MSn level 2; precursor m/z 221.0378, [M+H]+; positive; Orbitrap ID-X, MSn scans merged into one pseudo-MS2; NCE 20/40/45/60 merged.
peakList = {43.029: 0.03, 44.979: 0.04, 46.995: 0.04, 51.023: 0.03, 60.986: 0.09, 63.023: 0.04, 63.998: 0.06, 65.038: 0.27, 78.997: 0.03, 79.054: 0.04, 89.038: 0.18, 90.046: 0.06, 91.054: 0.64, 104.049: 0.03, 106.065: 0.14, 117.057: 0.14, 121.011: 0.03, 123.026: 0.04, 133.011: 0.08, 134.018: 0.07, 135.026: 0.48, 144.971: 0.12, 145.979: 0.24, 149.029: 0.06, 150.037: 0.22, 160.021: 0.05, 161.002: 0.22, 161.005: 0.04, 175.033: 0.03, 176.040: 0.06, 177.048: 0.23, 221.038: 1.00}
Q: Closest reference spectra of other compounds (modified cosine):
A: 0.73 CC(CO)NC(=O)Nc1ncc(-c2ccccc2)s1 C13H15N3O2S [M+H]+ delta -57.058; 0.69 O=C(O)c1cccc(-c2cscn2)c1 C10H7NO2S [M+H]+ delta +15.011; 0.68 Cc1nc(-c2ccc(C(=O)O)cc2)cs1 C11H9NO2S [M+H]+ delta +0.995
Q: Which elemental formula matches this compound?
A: C10H8N2O2S
Q: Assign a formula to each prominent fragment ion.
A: 177.048 C9H9N2S+, 176.040 C9H8N2S+, 89.038 C7H5+
Q: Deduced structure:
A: Nc1nc(-c2ccc(C(=O)O)cc2)cs1
